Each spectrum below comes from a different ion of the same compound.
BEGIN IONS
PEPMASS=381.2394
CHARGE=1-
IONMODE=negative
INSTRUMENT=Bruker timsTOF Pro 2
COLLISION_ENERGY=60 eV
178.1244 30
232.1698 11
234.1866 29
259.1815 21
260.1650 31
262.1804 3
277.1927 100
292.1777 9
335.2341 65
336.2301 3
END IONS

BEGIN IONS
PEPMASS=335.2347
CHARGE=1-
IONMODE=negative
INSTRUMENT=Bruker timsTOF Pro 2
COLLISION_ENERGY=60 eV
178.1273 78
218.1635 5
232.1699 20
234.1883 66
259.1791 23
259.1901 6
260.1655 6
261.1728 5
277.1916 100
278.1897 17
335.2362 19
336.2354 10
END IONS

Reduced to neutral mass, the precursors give 336.2412 from 381.2394 as [M+HCOO]-, 336.2420 from 335.2347 as [M-H]-.
Elemental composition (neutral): C19H32N2O3. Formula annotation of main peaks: from the [M-H]- precursor, 277.1916 C16H25N2O2-, 260.1655 C16H22NO2-, 259.1791 C16H23N2O-, 234.1883 C15H24NO-, 232.1699 C15H22NO-. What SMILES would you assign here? CC(C)C(NC(=O)C12CC3CC(CC(C3)C1)C2)C(=O)NCCCO.
